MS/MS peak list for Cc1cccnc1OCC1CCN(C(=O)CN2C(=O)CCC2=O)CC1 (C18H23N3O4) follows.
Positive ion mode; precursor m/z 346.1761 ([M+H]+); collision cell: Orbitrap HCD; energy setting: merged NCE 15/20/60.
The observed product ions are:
81.0695=0.04 C6H9+
84.0440=0.11 C4H6NO+
98.0960=1.00 C6H12N+
110.0596=0.10 C6H8NO+
112.0390=0.16 C5H6NO2+
237.1234=0.78 C12H17N2O3+
346.1752=0.15 C18H24N3O4+
